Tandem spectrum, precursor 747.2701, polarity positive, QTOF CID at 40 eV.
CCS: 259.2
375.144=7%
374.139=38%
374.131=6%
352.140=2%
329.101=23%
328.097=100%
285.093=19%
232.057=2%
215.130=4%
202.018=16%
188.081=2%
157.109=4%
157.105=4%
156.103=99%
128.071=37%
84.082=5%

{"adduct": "[2M+H]+", "formula": "C15H23N3O6S", "smiles": "CCOC(=O)N1CCC(NS(=O)(=O)c2cc(C(=O)OC)n(C)c2)CC1"}
